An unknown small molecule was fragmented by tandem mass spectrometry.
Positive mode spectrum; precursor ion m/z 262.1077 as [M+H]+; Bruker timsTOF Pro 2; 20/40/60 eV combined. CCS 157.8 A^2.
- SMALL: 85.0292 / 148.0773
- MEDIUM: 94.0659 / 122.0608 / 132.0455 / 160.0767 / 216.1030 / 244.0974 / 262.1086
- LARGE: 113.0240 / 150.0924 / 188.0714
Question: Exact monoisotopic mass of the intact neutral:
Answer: 261.1001
Question: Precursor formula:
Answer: C14H16NO4+
Question: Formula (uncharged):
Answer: C14H15NO4
Question: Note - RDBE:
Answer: 8
Question: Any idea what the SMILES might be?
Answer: O=C(O)C1CC1C(=O)N1CCCc2cccc(O)c21
Question: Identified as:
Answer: rac-(1R,2R)-2-(8-hydroxy-1,2,3,4-tetrahydroquinoline-1-carbonyl)cyclopropane-1-carboxylic acid
